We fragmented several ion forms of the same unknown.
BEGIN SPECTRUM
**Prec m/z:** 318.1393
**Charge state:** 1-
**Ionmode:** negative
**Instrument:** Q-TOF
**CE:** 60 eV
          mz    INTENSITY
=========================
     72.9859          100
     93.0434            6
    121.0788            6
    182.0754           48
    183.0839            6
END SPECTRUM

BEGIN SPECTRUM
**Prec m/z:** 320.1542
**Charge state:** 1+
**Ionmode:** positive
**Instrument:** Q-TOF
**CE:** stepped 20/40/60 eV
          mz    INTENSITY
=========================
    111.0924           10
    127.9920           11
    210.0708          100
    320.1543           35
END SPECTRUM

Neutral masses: 319.1466 from 318.1393 as [M-H]-; 319.1469 from 320.1542 as [M+H]+.
- Assigned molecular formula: C15H21N5OS
- Top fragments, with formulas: from the [M-H]- precursor, 182.0754 C8H12N3S-, 121.0788 C7H9N2-
- SMILES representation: N#CCCN(C(=O)Nc1nnc(C2CCCCC2)s1)C1CC1
